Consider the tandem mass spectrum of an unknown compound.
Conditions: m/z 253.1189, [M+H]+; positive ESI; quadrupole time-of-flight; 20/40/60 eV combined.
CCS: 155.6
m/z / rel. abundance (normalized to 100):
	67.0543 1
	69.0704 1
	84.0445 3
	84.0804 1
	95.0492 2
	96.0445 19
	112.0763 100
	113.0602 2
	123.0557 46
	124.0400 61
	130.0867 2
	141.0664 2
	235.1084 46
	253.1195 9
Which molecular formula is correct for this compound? C12H16N2O4. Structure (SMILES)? Cc1cc(CC(=O)NC2CCC(C(=O)O)C2)no1.
